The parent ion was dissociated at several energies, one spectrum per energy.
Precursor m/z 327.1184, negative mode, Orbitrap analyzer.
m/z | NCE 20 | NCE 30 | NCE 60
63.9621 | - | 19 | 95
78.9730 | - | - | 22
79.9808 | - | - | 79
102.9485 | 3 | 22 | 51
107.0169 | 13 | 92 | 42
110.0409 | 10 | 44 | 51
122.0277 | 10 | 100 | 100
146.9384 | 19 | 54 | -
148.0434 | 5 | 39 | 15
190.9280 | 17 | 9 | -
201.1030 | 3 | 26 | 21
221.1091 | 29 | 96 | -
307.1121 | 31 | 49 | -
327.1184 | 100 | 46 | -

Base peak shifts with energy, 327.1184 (C15H20FN2O3S-) first, then 122.0277 (C3H8NO2S-) at the top of the ramp.
What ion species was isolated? [M-H]-. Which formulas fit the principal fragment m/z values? 307.1121 C15H19N2O3S-; 221.1091 C12H14FN2O-; 201.1030 C12H13N2O-; 148.0434 C5H10NO2S-; 122.0277 C3H8NO2S-; 110.0409 C6H5FN-; 107.0169 C3H7O2S-; 79.9808 H2NO2S-. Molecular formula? C15H21FN2O3S. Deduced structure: CCCS(=O)(=O)N1CCC(C(=O)Nc2ccccc2F)CC1.
